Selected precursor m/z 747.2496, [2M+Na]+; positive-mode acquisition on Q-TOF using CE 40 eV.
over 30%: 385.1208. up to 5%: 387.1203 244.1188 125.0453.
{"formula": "C18H22N2O4S", "rdbe": "9"}
